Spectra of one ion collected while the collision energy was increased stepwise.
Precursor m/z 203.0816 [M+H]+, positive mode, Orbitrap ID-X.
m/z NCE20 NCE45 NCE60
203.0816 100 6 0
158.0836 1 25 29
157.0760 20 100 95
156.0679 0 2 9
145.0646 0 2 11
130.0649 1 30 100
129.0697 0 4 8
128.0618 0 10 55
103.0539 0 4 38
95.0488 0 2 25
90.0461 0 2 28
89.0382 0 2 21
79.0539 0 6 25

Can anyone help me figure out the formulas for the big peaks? 158.0836 C10H10N2+; 157.0760 C10H9N2+; 103.0539 C8H7+; 90.0461 C7H6+; 89.0382 C7H5+; 79.0539 C6H7+
Molecular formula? C11H10N2O2
Connectivity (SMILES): O=C(O)Cc1ccc(-n2cccn2)cc1
